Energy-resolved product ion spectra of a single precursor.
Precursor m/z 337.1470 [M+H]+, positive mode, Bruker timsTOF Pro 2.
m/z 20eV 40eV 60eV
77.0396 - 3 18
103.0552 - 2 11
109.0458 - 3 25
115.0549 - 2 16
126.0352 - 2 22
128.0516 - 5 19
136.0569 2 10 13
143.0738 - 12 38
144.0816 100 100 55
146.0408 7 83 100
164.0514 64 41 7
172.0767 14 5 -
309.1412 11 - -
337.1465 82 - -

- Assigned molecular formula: C19H17FN4O
- Which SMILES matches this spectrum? Cc1c(CC(=O)N2CCc3ccc(F)cc32)nnn1-c1ccccc1
- Name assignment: 1-(6-fluoro-2,3-dihydro-1H-indol-1-yl)-2-(5-methyl-1-phenyl-1H-1,2,3-triazol-4-yl)ethan-1-one
